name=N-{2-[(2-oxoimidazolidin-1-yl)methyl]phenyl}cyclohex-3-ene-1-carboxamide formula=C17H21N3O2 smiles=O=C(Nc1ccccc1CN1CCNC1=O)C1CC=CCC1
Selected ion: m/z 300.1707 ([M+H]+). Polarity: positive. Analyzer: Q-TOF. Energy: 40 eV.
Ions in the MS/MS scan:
77.0392 <3> <C6H5+>
79.0548 <14> <C6H7+>
81.0703 <44> <C6H9+>
99.0558 <24> <C4H7N2O+>
106.0655 <100> <C7H8N+>
118.0653 <2> <C8H8N+>
132.0448 <2> <C8H6NO+>
134.0601 <4> <C8H8NO+>
160.0759 <6> <C10H10NO+>
214.1231 <6> <C14H16NO+>
